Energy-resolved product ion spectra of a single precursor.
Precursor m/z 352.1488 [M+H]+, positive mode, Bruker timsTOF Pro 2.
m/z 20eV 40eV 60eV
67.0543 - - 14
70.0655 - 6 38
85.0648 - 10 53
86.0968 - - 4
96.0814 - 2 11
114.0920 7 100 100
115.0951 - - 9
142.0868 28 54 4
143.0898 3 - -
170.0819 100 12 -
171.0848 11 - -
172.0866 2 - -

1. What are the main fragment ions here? 142.0868 C7H12NO2+, 114.0920 C6H12NO+, 96.0814 C6H10N+, 85.0648 C5H9O+, 70.0655 C4H8N+, 67.0543 C5H7+
2. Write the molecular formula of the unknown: C14H20F3N3O4
3. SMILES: O=C(CN1CCCCC(O)C1=O)N1CCN(CC(F)(F)F)C(=O)C1
